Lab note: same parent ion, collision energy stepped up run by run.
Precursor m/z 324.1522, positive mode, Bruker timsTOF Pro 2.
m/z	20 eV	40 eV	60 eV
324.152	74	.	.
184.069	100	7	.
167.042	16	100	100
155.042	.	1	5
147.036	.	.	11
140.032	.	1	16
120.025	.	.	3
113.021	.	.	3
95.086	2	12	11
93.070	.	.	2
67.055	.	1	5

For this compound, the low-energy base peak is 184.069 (C8H8F2N3+) and the high-energy base peak is 167.042 (C8H5F2N2+).
Selected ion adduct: [M+H]+. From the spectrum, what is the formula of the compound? C16H19F2N3O2. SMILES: O=C(NCc1nc2c(F)c(F)ccc2[nH]1)C(O)C1CCCCC1. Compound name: 2-cyclohexyl-N-[(4,5-difluoro-1H-1,3-benzodiazol-2-yl)methyl]-2-hydroxyacetamide.
